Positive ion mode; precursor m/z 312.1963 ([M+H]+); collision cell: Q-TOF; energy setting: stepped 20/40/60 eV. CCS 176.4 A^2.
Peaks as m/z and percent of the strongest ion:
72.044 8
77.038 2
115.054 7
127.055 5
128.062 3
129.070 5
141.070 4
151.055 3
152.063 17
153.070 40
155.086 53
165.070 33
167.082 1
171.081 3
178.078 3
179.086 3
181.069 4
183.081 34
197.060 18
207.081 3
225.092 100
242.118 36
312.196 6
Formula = C20H25NO2
Rdbe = 9
Groups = amide; benzene ring
Smiles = CCC(C)(C)NC(=O)CCOc1ccccc1-c1ccccc1
